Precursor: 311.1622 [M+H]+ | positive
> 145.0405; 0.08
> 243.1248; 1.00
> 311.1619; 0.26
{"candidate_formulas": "C13H27O6P (+1.3 ppm), C18H21F3O (+1.5 ppm), C16H18N6O (+2.3 ppm), C15H23ClN4O (-3.6 ppm), C18H27ClS (+8.8 ppm); 33 CHNOPSFCl formulas within 10 ppm", "formula": "C16H18N6O", "smiles": "CN1CCN(C(=O)c2ccn3cncc3c2)CC1c1ncc[nH]1", "instrument": "Bruker timsTOF Pro 2", "collision_energy": "20 eV", "ccs": "174.7"}
